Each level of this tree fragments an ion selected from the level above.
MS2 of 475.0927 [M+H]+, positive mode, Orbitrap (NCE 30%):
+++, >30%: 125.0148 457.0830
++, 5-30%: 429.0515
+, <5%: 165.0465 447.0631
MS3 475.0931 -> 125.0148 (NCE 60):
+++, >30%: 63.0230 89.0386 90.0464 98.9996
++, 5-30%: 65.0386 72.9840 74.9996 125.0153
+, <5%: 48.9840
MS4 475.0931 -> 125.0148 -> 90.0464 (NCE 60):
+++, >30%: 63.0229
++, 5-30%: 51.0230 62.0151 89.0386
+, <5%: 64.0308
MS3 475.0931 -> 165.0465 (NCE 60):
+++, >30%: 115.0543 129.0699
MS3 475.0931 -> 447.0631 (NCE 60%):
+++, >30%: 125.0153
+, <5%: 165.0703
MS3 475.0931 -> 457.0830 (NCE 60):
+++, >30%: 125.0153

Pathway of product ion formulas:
C22H21Cl2N4O4+ -(C15H15ClN4O4)-> C7H6Cl+ -(Cl)-> C7H6+
C22H21Cl2N4O4+ -(C2H4)-> C20H17Cl2N4O4+
C22H21Cl2N4O4+ -(H2O)-> C22H19Cl2N4O3+
Formula	C22H20Cl2N4O4
Class	Organoheterocyclic compounds > Imidazopyrimidines > Purines and purine derivatives
Smiles	Cn1c(=O)n(CCCO)c(=O)c2c1nc(Oc1cccc(Cl)c1)n2Cc1ccc(Cl)cc1
